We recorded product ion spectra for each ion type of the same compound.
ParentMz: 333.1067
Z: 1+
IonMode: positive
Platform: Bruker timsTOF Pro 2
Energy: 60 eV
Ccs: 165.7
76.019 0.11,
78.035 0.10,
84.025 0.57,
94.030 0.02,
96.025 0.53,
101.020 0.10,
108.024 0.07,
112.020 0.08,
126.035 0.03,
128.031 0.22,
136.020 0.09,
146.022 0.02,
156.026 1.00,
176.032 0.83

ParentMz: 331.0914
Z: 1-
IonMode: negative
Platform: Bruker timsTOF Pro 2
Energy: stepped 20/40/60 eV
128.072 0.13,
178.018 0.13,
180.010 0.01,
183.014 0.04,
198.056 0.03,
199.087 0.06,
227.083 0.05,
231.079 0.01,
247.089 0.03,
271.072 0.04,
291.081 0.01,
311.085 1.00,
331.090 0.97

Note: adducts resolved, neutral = 332.0994 from 333.1067 as [M+H]+, 332.0987 from 331.0914 as [M-H]-.
Q: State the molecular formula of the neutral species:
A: C14H15F3N2O4
Q: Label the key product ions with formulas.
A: from the [M+H]+ precursor, 176.032 C7H5F3NO+, 136.020 C7H3FNO+, 128.031 C6H4F2N+
Q: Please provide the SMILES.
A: O=C(O)C1CCN(C(=O)c2ncccc2OCC(F)(F)F)CC1
